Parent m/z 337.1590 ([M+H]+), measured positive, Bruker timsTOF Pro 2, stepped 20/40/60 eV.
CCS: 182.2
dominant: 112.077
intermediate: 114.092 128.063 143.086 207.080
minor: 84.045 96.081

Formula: C17H24N2O3S
Smiles: CC1CN(S(=O)(=O)N2CC=C(c3ccccc3)CC2)CC(C)O1
